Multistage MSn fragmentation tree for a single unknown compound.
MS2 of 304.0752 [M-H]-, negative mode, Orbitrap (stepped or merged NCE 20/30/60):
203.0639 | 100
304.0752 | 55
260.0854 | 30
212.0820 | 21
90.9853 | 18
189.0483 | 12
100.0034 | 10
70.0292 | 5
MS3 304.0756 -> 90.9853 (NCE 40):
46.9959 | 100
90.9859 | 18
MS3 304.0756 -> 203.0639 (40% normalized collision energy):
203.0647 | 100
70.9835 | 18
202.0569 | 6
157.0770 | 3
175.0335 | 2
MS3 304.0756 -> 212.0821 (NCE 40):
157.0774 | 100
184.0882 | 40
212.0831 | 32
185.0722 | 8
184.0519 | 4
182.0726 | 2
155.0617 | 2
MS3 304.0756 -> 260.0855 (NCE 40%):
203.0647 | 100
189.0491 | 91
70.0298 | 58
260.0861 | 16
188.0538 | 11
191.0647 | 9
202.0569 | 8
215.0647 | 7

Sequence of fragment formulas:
C14H14N3O3S- -(C3H3NO3)-> C11H11N2S-
C14H14N3O3S- -(CO2)-> C13H14N3OS-
{"formula": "C14H15N3O3S", "smiles": "Nc1c(C(=O)NCC(=O)O)sc2nc3c(cc12)CCCC3"}
